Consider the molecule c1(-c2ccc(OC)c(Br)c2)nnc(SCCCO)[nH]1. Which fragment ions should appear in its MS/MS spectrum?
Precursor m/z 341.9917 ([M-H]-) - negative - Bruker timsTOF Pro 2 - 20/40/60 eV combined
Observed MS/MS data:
78.9194 20 "Br-"
195.9395 100
239.9123 16
268.9272 22
282.9431 8
283.9500 41 "C9H7BrN3OS-"
326.9690 28 "C11H10BrN3O2S-"
341.9917 89 "C12H13BrN3O2S-"
Ion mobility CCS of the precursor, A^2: 172.8
